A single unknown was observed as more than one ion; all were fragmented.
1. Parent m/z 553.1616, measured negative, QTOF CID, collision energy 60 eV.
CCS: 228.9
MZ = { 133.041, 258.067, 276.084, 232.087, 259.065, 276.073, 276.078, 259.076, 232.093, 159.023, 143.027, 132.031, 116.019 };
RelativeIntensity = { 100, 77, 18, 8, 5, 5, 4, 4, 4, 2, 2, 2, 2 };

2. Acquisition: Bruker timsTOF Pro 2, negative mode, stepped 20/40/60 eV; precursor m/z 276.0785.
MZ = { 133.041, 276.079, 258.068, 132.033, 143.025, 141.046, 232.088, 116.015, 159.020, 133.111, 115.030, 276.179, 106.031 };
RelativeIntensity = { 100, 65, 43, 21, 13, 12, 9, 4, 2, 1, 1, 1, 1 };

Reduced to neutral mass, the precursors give 277.0844 from 553.1616 as [2M-H]-; 277.0858 from 276.0785 as [M-H]-.
1. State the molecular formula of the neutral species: C16H11N3O2
2. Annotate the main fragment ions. from the [2M-H]- precursor, 276.078 C16H10N3O2-; 258.067 C16H8N3O-; 232.087 C15H10N3-; 133.041 C7H5N2O-
3. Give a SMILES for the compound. N#Cc1ccc(O)c(NC(=O)c2cccc3cc[nH]c23)c1
